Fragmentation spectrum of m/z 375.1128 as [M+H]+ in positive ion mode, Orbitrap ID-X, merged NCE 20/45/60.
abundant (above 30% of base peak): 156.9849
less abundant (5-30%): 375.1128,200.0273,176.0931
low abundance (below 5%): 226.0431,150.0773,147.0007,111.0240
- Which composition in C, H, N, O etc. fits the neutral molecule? C17H16ClFN6O
- Connectivity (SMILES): Cn1cnc2c(N3CCN(C(=O)c4ccc(Cl)cc4F)CC3)ncnc21
